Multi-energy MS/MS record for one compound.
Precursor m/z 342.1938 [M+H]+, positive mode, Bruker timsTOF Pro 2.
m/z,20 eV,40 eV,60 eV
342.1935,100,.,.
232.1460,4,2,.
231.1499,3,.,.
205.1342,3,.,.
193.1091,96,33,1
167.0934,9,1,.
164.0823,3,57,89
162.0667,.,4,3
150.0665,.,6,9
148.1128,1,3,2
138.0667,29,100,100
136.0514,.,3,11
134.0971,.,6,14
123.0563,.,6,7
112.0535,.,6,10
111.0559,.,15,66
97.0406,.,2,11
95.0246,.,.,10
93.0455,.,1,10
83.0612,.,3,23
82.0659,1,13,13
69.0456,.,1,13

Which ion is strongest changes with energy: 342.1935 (C18H24N5O2+) at the low end, 138.0667 (C6H8N3O+) at the high end.
{"fragments": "193.1091 C9H13N4O+, 164.0823 C8H10N3O+, 138.0667 C6H8N3O+, 136.0514 C6H6N3O+, 134.0971 C9H12N+, 111.0559 C5H7N2O+, 97.0406 C4H5N2O+, 95.0246 C4H3N2O+", "formula": "C18H23N5O2", "smiles": "Cc1cccc(C)c1NC(=O)CN1CCN(c2ncc[nH]c2=O)CC1"}
